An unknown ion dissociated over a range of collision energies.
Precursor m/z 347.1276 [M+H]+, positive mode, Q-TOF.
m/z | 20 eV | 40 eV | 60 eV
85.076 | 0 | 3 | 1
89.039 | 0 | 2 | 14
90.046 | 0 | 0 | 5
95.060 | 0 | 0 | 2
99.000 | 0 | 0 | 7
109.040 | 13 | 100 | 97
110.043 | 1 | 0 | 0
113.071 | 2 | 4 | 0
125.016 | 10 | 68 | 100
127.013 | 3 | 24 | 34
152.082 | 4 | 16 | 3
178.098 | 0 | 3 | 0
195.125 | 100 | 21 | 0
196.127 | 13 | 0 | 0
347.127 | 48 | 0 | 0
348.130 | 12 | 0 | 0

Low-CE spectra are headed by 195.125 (C9H15N4O+); high-CE spectra are headed by 125.016 (C7H6Cl+).
Annotate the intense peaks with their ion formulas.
195.125 C9H15N4O+; 152.082 C7H10N3O+; 125.016 C7H6Cl+; 109.040 C5H5N2O+; 89.039 C7H5+
Candidate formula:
C17H19ClN4O2
Proposed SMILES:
c1cc(C(=O)N2CCN(C(=O)Cc3ccccc3Cl)CC2)n(C)n1
